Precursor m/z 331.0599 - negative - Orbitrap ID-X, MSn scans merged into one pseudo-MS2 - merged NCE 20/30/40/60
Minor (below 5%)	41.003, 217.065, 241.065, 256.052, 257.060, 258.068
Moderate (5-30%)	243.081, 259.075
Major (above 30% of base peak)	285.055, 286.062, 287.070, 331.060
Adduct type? [M-H]-
Deduce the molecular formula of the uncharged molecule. C20H12O5
Main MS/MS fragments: 287.070 C19H11O3-; 286.062 C19H10O3-; 285.055 C19H9O3-
Groups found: lactone; phenol; benzene ring
Give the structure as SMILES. O=C1OC2(c3ccc(O)cc3Oc3cc(O)ccc32)c2ccccc21
Name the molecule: fluorescein
